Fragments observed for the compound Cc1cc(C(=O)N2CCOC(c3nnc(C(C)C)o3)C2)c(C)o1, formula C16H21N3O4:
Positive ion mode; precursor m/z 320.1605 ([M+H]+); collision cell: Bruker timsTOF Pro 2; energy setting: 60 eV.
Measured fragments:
81.034 = 0.29 | 95.050 = 0.10 | 123.045 = 1.00
